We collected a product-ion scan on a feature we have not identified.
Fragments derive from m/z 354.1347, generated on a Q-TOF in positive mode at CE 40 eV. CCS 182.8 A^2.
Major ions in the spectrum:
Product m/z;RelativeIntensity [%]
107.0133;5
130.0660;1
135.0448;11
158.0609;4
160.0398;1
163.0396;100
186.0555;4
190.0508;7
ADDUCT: [M+H]+
FORMULA: C20H19NO5
SMILES: C(=O)(c1ccc2c(c1)OCCO2)N1CCCc2c(C(=O)OC)cccc21
NAME: methyl 1-(2,3-dihydro-1,4-benzodioxine-6-carbonyl)-1,2,3,4-tetrahydroquinoline-5-carboxylate
